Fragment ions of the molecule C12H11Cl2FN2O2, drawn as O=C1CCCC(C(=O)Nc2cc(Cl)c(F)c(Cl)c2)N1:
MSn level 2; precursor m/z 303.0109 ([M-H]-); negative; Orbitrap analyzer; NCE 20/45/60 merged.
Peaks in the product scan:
303.010 (rel. 100); 177.963 (rel. 58); 96.045 (rel. 10); 41.998 (rel. 4); 260.004 (rel. 3)
